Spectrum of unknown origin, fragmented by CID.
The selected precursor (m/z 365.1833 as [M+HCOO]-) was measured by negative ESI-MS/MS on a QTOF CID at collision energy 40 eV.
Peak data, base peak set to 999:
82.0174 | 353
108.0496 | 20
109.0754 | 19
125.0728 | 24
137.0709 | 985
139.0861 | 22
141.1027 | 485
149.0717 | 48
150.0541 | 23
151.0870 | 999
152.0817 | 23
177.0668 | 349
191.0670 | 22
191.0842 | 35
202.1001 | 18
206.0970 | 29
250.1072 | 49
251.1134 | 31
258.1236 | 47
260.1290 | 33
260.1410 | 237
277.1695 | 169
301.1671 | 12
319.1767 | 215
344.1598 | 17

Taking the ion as [M+HCOO]-, the neutral mass is 365.1833 - 44.9982 = 320.1851 Da.
formula_candidates=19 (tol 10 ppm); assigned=C16H24N4O3; error=+0.8 ppm; rdbe=7
Annotated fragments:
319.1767 C16H23N4O3-, loss of formic acid from the adduct (CH2O2)
260.1410 C14H18N3O2-, loss of C3H7NO3
177.0668 C9H9N2O2-, loss of C8H16N2O3
151.0870 C8H11N2O-, loss of C9H14N2O4
149.0717 C8H9N2O-, loss of C9H16N2O4
141.1027 C7H13N2O-, loss of C10H12N2O4
137.0709 C7H9N2O-, loss of C10H16N2O4
Substructure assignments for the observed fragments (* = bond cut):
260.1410 *C1CCCN(C(=O)Cn2cnc(C(C)C)cc2=O)C1
177.0668 *C(=O)Cn1cnc(C(C)C)cc1=O
151.0870 *Cn1cnc(C(C)C)cc1=O
149.0717 *Cn1cnc(C(C)C)cc1=O
These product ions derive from CC(=O)NC1CCCN(C(=O)Cn2cnc(C(C)C)cc2=O)C1, molecular formula C16H24N4O3.
Be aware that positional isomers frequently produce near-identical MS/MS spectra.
